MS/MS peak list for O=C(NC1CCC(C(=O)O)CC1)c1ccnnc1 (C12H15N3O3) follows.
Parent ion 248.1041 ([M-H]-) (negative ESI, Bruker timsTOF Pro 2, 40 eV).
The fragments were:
[79.031,100] "C4H3N2-"; [124.077,21] "C7H10NO-"; [125.061,5] "C7H9O2-"; [168.067,38] "C8H10NO3-"; [248.103,5] "C12H14N3O3-"
